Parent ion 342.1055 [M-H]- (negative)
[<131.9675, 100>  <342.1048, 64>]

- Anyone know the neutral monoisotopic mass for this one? 343.1121
- Candidate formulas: C13H16ClF2N7 (+1.2 ppm), C15H22ClN3O2S (+1.9 ppm), C24H13N3 (+5.3 ppm), C16H23ClNO3P (+6.9 ppm); 72 CHNOPSFCl formulas within 10 ppm
- Elemental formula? C15H22ClN3O2S
- For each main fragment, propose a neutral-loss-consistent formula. 131.9675 C4H3ClNS-
- Structure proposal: O=C(Nc1ccsc1Cl)NC1CCN(CC2CCOC2)CC1
- Instrument: Bruker timsTOF Pro 2
- CE: 20 eV
- Collision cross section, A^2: 191.1
